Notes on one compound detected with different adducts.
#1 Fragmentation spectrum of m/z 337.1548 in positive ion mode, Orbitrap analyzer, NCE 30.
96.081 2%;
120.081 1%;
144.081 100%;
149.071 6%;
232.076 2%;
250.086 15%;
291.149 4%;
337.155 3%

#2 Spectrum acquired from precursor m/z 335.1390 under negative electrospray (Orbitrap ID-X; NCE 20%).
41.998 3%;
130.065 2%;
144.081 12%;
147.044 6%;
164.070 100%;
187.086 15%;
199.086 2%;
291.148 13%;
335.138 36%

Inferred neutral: 336.1475 from 337.1548 as [M+H]+; 336.1463 from 335.1390 as [M-H]-
Formula: C20H20N2O3
Fragments: from the [M+H]+ precursor, 291.149 C19H19N2O+; 144.081 C10H10N+
Smiles: Cc1cc2ccccc2n1CC(=O)NC(Cc1ccccc1)C(=O)O
Name: EiM08-12773
